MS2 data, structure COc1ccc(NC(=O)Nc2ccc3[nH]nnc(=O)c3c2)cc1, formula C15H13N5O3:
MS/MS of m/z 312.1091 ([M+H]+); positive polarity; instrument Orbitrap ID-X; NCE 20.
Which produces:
80.0493|3
107.0603|23
109.0522|6
120.0807|13
121.0649|3
122.0600|4
124.0756|17
133.0396|5
134.0475|4
135.0553|31
161.0346|87
163.0615|100
189.0408|31
284.1036|8
312.1096|61
